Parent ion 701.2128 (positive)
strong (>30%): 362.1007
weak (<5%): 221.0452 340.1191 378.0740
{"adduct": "[2M+Na]+", "formula": "C19H17NO5", "fragments": "362.1007 C19H17NNaO5+", "groups": "ester, amide, benzene ring", "name": "1-(2,3-dihydro-1H-indol-1-yl)-1-oxopropan-2-yl 1,3-dioxaindane-5-carboxylate", "smiles": "CC(OC(=O)c1ccc2c(c1)OCO2)C(=O)N1CCc2ccccc21", "instrument": "Bruker timsTOF Pro 2", "collision_energy": "20 eV", "ccs": "252.1"}
